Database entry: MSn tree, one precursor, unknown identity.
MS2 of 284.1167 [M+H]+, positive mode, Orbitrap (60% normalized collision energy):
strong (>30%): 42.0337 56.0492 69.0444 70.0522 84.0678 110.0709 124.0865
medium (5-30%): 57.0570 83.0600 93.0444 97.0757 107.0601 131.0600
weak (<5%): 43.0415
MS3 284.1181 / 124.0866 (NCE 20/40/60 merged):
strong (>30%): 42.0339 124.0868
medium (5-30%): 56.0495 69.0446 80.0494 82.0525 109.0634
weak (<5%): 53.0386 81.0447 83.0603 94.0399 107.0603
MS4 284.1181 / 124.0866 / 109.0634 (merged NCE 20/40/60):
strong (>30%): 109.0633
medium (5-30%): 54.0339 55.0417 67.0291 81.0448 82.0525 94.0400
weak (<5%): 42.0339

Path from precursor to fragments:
C11H18N5O2S+, minus C5H8N2O2S gives C6H10N3+, minus CH3 gives C5H7N3+
Which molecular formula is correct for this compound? C11H17N5O2S
Identify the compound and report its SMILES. n1(C)cc(NS(=O)(=O)c2c(C)cnn2C)c(CC)n1
